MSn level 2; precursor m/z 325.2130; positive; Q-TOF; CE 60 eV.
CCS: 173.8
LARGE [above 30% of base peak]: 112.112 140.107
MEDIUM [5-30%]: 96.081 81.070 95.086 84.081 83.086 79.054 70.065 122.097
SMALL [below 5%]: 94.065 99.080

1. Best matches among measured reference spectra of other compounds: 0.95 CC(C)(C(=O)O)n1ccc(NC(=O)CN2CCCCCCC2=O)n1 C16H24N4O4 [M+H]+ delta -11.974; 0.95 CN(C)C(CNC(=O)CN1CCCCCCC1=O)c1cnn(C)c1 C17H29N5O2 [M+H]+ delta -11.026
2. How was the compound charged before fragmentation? [M+H]+
3. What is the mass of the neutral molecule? 324.2049
4. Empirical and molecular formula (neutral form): C17H28N2O4
5. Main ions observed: 140.107 C8H14NO+, 112.112 C7H14N+, 96.081 C6H10N+
6. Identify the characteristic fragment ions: 84.081 = tetrahydropyridinium (piperidine type)
7. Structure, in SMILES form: O=C(O)CCC1CCCCN1C(=O)CN1CCCCCCC1=O
